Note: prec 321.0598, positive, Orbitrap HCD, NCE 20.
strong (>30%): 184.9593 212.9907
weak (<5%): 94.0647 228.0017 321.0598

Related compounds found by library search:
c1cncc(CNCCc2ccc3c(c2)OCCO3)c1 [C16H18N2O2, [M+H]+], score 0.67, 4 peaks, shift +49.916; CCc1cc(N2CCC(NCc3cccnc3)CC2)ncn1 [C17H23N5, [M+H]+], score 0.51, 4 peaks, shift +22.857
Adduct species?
[M+H]+
Calculate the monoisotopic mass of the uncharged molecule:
320.0524
What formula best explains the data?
C15H17BrN2O
Fragment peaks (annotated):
212.9907 C9H10BrO+; 184.9593 C7H6BrO+
Enter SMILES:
c1cc(OCC)c(Br)cc1CNCc1cccnc1
What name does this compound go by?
1-(3-bromo-4-ethoxyphenyl)-N-(pyridin-3-ylmethyl)methanamine
